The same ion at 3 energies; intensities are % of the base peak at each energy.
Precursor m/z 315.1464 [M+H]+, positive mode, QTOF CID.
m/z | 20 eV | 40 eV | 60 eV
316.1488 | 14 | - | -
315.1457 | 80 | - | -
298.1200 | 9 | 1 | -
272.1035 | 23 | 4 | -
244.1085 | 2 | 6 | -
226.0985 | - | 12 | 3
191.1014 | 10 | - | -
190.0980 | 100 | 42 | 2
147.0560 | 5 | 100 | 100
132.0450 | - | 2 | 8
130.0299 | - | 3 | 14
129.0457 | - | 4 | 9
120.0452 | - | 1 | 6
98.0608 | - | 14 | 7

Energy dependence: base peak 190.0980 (C10H12N3O+) at low CE -> 147.0560 (C8H7N2O+) at high CE.
{"formula": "C16H18N4O3", "smiles": "CN1CC(C(=O)N(C)Cc2nc3ccccc3c(=O)[nH]2)CC1=O"}
